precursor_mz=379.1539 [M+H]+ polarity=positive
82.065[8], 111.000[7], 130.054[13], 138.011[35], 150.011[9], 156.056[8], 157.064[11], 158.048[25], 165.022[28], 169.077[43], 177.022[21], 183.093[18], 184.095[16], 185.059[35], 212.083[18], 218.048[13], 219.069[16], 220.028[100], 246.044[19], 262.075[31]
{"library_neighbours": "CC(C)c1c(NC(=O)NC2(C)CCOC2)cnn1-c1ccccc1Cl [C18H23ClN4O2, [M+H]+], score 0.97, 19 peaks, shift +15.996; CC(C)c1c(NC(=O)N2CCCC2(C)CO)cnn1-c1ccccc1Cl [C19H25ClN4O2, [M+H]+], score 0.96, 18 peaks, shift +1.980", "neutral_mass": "378.1459", "formula": "C18H23ClN4O3", "precursor_ion": "C18H24ClN4O3+", "fragments": "262.075 C13H13ClN3O+, 220.028 C10H7ClN3O+, 169.077 C11H9N2+", "groups": "alcohol, urea, benzene ring, pyrrolidine, pyrazole, aryl chloride", "smiles": "CC(C)c1c(NC(=O)N2CC(O)CC2CO)cnn1-c1ccccc1Cl", "instrument": "Bruker timsTOF Pro 2", "collision_energy": "60 eV", "ccs": "190.7"}
